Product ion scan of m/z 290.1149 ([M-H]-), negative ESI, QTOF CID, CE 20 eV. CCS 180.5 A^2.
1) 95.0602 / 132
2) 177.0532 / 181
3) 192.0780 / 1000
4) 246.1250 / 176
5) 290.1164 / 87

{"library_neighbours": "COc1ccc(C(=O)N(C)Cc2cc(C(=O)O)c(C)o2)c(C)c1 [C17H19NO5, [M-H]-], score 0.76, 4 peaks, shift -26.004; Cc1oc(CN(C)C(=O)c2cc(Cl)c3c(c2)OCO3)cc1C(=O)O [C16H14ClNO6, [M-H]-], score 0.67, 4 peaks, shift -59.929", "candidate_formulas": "C14H23ClFNS (-0.7 ppm), C14H17N3O4 (+0.9 ppm), C15H13N7 (-3.7 ppm), C12H14FN7O (-7.6 ppm), C14H18ClN5 (-10.0 ppm); 24 CHNOPSFCl formulas within 10 ppm", "formula": "C14H17N3O4", "fragments": "246.1250 C13H16N3O2-, 95.0602 C5H7N2-", "groups": "carboxylic acid, amide, furan, pyrazole", "smiles": "Cc1nn(C)cc1C(=O)N(C)Cc1cc(C(=O)O)c(C)o1", "name": "5-{[1-(1,3-dimethyl-1H-pyrazol-4-yl)-N-methylformamido]methyl}-2-methylfuran-3-carboxylic acid"}
